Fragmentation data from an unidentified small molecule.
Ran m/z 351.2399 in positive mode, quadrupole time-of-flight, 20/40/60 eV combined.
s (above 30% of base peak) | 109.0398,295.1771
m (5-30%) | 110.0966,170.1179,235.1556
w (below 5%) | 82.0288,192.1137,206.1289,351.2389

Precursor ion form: [M+H]+
Proposed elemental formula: C18H30N4O3
Q: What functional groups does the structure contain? ester; amide; tertiary amine; piperidine; pyrazole
Q: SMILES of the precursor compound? n1(C)cc(C(=O)NCC2CCN(CCC(=O)OC(C)(C)C)CC2)cn1
Name: tert-butyl 3-(4-{[(1-methyl-1H-pyrazol-4-yl)formamido]methyl}piperidin-1-yl)propanoate
